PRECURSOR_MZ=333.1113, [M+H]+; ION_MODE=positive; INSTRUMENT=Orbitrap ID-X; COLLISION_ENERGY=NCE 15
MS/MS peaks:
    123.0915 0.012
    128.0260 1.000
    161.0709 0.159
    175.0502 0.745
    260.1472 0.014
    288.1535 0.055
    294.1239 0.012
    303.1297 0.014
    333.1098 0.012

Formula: C16H17ClN4O2
Precursor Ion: C16H18ClN4O2+
Fragments: 175.0502 C9H7N2O2+, 128.0260 C6H7ClN+
Groups: amide; benzene ring; imidazole; aryl chloride
Smiles: CN(Cc1cc(Cl)cn1C)C(=O)c1ccc2[nH]c(=O)n(C)c2c1
